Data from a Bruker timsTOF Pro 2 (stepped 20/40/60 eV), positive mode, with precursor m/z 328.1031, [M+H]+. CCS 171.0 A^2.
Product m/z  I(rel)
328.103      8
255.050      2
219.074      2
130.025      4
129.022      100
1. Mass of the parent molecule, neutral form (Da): 327.0950
2. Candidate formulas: C11H17F3N3O3P (-0.4 ppm), C15H16ClF2N3O (+2.5 ppm), C12H14FN5O5 (-6.3 ppm); 60 CHNOPSFCl formulas within 10 ppm
3. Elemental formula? C15H16ClF2N3O
4. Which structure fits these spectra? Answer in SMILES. Cn1ncc(Cl)c1CN1CCOC(c2ccc(F)cc2F)C1
5. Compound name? 4-[(4-chloro-1-methyl-1H-pyrazol-5-yl)methyl]-2-(2,4-difluorophenyl)morpholine
